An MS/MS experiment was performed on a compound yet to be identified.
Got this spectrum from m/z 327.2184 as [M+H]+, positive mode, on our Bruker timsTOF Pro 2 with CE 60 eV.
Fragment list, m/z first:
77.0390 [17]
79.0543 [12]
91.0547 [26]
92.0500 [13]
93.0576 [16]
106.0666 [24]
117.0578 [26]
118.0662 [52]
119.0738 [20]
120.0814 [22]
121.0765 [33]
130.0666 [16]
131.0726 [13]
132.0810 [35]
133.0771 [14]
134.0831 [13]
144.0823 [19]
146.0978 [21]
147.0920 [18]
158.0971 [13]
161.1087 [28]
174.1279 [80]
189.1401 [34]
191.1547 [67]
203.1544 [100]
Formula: C19H26N4O
Smiles: O=C(CCCn1ccnc1)Nc1cccc(N2CCCCCC2)c1
Name: N-[3-(azepan-1-yl)phenyl]-4-(1H-imidazol-1-yl)butanamide
